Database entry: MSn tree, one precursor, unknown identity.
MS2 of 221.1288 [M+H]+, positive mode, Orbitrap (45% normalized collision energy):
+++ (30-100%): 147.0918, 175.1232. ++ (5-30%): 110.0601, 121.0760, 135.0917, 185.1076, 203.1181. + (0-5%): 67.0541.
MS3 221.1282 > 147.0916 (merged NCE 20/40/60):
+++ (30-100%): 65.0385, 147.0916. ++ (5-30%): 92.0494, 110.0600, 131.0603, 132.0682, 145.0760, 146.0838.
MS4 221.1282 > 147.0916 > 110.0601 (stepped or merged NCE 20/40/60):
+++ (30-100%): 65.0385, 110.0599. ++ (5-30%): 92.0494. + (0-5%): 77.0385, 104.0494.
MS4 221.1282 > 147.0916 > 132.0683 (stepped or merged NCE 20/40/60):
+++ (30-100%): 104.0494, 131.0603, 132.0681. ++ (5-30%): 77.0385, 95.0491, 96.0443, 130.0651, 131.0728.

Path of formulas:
C12H17N2O2+ -(C3H6O2)-> C9H11N2+ -(CH3)-> C8H8N2+
- What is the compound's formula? C12H16N2O2
- Title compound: 1-(5-METHYLPYRIDIN-2-YL)PIPERIDINE-3-CARBOXYLIC ACID
- Proposed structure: OC(=O)C1CCCN(c2ccc(C)cn2)C1
